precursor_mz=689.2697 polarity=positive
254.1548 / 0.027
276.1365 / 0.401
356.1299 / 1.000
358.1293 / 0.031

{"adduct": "[2M+Na]+", "neutral_mass": "333.1399", "formula": "C18H23NO3S", "fragments": "356.1299 C18H23NNaO3S+, 276.1365 C17H19NNaO+", "smiles": "CS(=O)(=O)C(CC)(CC)CNC(=O)c1ccc2ccccc2c1", "instrument": "Bruker timsTOF Pro 2", "collision_energy": "40 eV", "ccs": "255.1"}
